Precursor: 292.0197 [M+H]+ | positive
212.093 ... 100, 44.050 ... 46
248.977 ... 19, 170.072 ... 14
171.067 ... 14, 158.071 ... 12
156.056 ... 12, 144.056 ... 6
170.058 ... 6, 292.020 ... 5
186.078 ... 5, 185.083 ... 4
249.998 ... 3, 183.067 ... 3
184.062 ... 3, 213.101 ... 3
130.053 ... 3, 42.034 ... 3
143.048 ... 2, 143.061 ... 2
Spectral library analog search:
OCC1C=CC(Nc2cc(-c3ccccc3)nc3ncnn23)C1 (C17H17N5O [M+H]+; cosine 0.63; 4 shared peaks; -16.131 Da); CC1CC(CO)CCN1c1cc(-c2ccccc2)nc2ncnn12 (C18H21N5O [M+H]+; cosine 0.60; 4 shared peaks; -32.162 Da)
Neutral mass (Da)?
291.0120
What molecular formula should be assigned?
C11H10BrN5
Q: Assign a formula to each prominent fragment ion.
248.977 C9H6BrN4+, 212.093 C11H10N5+, 44.050 C2H6N+
Calc. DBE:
9
Identify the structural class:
Diazanaphthalenes / Benzodiazines
Deduced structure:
Brc1c(NC2=NCCN2)ccc2nccnc12
Chemical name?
brimonidine
Instrument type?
Orbitrap ID-X
CE:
NCE 60%
